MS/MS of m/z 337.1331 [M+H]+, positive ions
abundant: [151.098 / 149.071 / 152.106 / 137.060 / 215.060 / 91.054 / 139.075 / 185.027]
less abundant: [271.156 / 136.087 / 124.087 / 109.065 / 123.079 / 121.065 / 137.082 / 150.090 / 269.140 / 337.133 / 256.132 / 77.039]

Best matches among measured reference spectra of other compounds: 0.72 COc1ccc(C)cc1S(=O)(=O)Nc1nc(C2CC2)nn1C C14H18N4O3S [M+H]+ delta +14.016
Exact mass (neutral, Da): 336.1256
Formula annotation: C15H20N4O3S
Note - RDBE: 8
Please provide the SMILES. COc1ccc(S(=O)(=O)NCc2nccc(N(C)C)n2)cc1C
Instrument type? Orbitrap ID-X
Which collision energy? NCE 45
